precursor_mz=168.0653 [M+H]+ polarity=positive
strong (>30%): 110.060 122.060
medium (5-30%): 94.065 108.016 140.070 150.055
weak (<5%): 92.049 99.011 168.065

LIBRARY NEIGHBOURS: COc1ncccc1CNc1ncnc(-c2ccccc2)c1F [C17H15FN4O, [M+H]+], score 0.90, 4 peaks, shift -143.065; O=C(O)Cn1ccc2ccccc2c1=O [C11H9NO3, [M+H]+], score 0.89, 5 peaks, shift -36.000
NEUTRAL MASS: 167.0582
CANDIDATE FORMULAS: C6H11F2NS (0.0 ppm), C8H9NO3 (-1.3 ppm)
FORMULA: C8H9NO3
RDBE: 5
SMILES: Cc1cccn(CC(=O)O)c1=O
INSTRUMENT: Orbitrap ID-X
COLLISION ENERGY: 30% (normalized)
